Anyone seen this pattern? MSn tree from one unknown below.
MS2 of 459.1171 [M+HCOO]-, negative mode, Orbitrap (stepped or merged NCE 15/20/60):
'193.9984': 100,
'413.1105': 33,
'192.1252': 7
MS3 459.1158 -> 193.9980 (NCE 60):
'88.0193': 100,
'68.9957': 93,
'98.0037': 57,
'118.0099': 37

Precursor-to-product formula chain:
C18H19ClF3N6O3- -(C11H15N5O3)-> C7H4ClF3N-
- Give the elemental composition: C17H18ClF3N6O
- Please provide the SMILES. FC(F)(F)c1cc(NC(=O)Nc2cnc(N3CCN(C)CC3)nc2)ccc1Cl
